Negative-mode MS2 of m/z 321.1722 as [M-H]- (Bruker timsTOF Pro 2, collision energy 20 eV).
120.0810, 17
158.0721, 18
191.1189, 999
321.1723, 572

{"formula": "C19H22N4O", "fragments": "191.1189 C11H15N2O-", "rdbe": "11", "smiles": "CCc1ccccc1NC(=O)CN(C)Cc1ccc2cn[nH]c2c1"}
